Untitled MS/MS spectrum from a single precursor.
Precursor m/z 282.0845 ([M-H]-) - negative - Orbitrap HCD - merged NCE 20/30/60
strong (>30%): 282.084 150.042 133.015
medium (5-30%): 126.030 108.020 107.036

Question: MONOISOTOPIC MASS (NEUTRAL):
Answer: 283.0917
Question: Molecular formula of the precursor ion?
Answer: C10H12N5O5-
Question: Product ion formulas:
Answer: 150.042 C5H4N5O-; 133.015 C5HN4O-; 107.036 C4H3N4-
Question: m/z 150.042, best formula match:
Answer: C5H4N5O-
Question: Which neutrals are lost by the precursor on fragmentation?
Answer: C5H8O4 (an anhydropentose) to 150.042
Question: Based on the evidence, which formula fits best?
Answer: C10H13N5O5
Question: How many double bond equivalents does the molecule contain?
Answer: 7
Question: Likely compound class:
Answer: Nucleosides, nucleotides, and analogues > Purine nucleosides
Question: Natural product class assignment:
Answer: Carbohydrates; Nucleosides
Question: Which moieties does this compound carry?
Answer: alcohol; aniline nitrogen; imidazole; pyrimidine
Question: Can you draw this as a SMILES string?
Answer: Nc1nc(=O)c2ncn(C3OC(CO)C(O)C3O)c2[nH]1
Question: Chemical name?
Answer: guanosine
